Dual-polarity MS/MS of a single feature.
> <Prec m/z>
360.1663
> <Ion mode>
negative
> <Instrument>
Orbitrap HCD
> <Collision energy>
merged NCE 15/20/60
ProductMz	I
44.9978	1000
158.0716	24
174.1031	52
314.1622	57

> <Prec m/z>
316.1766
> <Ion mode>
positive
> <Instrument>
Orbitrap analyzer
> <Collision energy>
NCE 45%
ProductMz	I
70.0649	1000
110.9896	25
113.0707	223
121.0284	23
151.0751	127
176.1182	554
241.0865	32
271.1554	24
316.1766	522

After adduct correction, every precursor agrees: 315.1681 from 360.1663 as [M+HCOO]-; 315.1693 from 316.1766 as [M+H]+.
Q: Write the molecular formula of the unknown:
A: C16H21N5O2
Q: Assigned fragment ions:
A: from the [M+H]+ precursor, 176.1182 C10H14N3+, 113.0707 C5H9N2O+, 70.0649 C4H8N+
Q: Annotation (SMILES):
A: CC(C)(C)c1cn2nc(C(=O)N3CCCC3C(N)=O)ccc2n1
Q: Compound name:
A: 1-{2-tert-butylimidazo[1,2-b]pyridazine-6-carbonyl}pyrrolidine-2-carboxamide
